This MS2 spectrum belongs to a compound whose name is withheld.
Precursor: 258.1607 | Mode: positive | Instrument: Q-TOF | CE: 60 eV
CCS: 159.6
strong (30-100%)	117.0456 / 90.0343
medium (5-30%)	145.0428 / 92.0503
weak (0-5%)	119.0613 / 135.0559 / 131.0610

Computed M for [M+H]+: 258.1607 - 1.0073 = 257.1534
Mass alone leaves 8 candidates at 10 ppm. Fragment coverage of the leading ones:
C12H20FN3O2 -2.1 ppm, 62%
C15H19N3O +2.4 ppm, 91%
C13H24NO2P -4.1 ppm, 62%
C14H24ClNO -4.7 ppm, 59%
We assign C15H19N3O, which fits the MS/MS peaks best (+2.4 ppm; RDBE = 8).
Candidate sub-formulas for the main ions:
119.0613 C7H7N2+, loss of C8H13NO
117.0456 C7H5N2+, loss of C8H15NO
92.0503 C6H6N+, loss of C9H14N2O
Q: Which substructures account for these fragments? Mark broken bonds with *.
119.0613 *c1cccc2[nH]ncc12
117.0456 *c1cccc2[nH]ncc12
What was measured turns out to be O=C(c1cccc2[nH]ncc12)N1CCCCCCC1, i.e. C15H19N3O.
Closely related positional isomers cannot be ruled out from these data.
